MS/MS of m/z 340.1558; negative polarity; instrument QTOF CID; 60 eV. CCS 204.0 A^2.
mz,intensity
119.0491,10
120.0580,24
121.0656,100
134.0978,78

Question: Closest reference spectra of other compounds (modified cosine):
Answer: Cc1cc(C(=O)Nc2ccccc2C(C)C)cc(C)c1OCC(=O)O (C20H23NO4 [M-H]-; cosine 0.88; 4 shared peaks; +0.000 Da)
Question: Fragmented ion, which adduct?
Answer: [M-H]-
Question: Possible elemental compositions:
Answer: C20H23NO4 (+1.1 ppm), C13H29ClN3O3P (-1.3 ppm), C10H24FN7O3S (-4.3 ppm), C14H32NO2PS2 (+5.5 ppm), C17H27NO4S (-8.8 ppm); 41 CHNOPSFCl formulas within 10 ppm
Question: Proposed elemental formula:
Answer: C20H23NO4
Question: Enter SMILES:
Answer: CCc1cccc(C)c1NC(=O)c1cc(C)c(OCC(=O)O)c(C)c1
Question: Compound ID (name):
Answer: 2-{4-[(2-ethyl-6-methylphenyl)carbamoyl]-2,6-dimethylphenoxy}acetic acid
